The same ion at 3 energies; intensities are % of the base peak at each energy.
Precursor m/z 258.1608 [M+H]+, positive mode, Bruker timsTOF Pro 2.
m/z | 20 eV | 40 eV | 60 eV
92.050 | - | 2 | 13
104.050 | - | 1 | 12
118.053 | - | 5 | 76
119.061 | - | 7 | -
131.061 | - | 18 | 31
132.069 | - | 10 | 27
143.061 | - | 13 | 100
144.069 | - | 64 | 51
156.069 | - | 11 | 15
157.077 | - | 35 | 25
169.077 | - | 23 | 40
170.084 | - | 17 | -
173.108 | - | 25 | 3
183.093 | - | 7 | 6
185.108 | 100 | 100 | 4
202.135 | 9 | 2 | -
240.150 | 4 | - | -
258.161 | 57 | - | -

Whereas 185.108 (C12H13N2+) is the most intense fragment under gentle conditions, 143.061 (C9H7N2+) prevails under harsh ones.
1. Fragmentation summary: 185.108 C12H13N2+; 173.108 C11H13N2+; 170.084 C11H10N2+; 169.077 C11H9N2+; 157.077 C10H9N2+; 156.069 C10H8N2+; 144.069 C9H8N2+; 143.061 C9H7N2+
2. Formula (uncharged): C15H19N3O
3. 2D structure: C=CCn1c(CCNC(=O)CC)nc2ccccc21
4. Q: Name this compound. N-{2-[1-(prop-2-en-1-yl)-1H-1,3-benzodiazol-2-yl]ethyl}propanamide
